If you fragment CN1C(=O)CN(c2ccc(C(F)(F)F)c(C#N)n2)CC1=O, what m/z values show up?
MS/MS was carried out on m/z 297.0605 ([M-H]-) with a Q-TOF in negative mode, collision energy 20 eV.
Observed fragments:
**DOMINANT (>30%)** 225.016, 254.056 [C11H7F3N3O-], 255.051 [C10H6F3N4O-], 297.061 [C12H8F3N4O2-]
**INTERMEDIATE (5-30%)** 125.035 [C5H5N2O2-], 171.017 [C7H2F3N2-], 185.034 [C8H4F3N2-], 198.029 [C8H3F3N3-], 220.033 [C10H4F2N3O-], 227.057 [C11H7N4O2-], 234.049, 235.045, 239.031, 240.039 [C10H5F3N3O-], 277.054 [C12H7F2N4O2-]
**MINOR (<5%)** 266.018 [C11H3F3N3O2-]
